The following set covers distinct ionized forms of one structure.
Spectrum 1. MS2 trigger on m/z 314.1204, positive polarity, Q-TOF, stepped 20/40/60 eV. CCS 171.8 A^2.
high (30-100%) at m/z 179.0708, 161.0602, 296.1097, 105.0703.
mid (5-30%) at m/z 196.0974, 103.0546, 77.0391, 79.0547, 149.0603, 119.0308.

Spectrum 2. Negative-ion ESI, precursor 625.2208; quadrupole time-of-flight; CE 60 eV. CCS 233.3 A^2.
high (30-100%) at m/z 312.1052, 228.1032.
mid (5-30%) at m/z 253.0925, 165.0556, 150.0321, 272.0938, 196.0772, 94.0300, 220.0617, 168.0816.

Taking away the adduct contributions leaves 313.1131 from 314.1204 as [M+H]+; 313.1140 from 625.2208 as [2M-H]-.
FORMULA	C15H17F2NO4
FRAGMENTS	from the [M+H]+ precursor, 296.1097 C15H16F2NO3+, 179.0708 C10H11O3+, 161.0602 C10H9O2+, 105.0703 C8H9+, 103.0546 C8H7+
SMILES	COc1cc(C(=O)O)ccc1CCNC(=O)C1C(C)C1(F)F
